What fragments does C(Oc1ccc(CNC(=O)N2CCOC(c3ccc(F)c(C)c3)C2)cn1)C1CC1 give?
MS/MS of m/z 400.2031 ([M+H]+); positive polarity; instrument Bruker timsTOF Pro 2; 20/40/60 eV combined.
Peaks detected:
[346.1578,100],
[151.0531,59],
[196.1142,55],
[400.2044,42],
[239.1202,13],
[133.0406,12],
[108.0455,8],
[178.1037,5]
